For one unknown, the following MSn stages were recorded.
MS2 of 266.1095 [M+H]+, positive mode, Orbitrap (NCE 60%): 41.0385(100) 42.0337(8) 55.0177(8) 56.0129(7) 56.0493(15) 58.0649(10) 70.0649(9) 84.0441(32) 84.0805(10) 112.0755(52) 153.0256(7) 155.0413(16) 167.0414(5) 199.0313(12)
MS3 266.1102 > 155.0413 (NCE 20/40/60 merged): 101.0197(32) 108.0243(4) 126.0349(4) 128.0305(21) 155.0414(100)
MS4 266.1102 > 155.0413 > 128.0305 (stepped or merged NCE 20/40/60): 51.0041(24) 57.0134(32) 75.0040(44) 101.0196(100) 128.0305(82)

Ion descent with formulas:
C13H14F2N3O+ -(C6H9NO)-> C7H5F2N2+ -(CHN)-> C6H4F2N+
{"formula": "C13H13F2N3O", "smiles": "O=C(CCn1cnc2cc(F)c(F)cc21)NC1CC1"}
